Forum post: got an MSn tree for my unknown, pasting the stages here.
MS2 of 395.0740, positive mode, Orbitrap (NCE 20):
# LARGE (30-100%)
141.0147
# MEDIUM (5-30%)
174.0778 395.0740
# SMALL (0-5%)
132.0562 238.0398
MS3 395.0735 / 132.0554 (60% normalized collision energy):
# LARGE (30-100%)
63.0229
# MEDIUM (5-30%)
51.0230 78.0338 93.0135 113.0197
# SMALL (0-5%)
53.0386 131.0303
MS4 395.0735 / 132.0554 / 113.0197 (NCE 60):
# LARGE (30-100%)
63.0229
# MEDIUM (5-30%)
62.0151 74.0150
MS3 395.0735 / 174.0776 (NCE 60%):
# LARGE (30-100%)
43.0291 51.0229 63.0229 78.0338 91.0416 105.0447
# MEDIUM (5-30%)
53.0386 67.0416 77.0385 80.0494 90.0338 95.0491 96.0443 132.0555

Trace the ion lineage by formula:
C15H13F2N6O3S+, minus C7H5F2NO3S gives C8H8N5+
adduct	[M+H]+
formula	C15H12F2N6O3S
class	Benzene and substituted derivatives / Benzenesulfonamides
smiles	Nc1nc(Nc2ccc(S(N)(=O)=O)cc2)nn1C(=O)c1c(F)cccc1F
